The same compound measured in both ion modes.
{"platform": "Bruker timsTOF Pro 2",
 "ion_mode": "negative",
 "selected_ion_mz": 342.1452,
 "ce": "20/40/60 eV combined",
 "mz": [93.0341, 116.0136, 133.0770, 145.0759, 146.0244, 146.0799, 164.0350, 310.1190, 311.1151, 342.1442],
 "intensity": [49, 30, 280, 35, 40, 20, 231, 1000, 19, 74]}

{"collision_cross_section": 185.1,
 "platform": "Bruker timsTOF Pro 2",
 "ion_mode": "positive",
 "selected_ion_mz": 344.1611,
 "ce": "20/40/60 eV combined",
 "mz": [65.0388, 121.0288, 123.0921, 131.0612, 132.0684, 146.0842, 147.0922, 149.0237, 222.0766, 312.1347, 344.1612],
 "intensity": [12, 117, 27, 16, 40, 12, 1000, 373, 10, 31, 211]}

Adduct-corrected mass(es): 343.1525 from 342.1452 as [M-H]-, 343.1538 from 344.1611 as [M+H]+.
Neutral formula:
C18H21N3O4
Determine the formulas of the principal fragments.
from the [M-H]- precursor, 310.1190 C17H16N3O3-; 164.0350 C8H6NO3-; 146.0244 C8H4NO2-; 133.0770 C8H9N2-; 93.0341 C6H5O-
Give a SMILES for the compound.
COC1CC(c2nc(C)c(C)[nH]2)N(C(=O)c2ccc3c(c2)OCO3)C1
